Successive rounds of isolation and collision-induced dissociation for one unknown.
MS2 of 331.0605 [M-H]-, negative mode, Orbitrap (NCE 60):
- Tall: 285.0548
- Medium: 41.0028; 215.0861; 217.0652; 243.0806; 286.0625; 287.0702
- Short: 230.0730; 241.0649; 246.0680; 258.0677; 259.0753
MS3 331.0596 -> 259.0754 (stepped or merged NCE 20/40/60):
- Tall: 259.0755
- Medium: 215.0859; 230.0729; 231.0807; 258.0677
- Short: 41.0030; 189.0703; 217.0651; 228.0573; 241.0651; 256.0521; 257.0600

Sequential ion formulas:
C20H11O5- -(C2O3)-> C18H11O2-
FORMULA: C20H12O5
CLASS: Benzopyrans / 1-benzopyrans
SMILES: O=C1OC2(c3ccc(O)cc3Oc3cc(O)ccc32)c2ccccc21
NAME: fluorescein
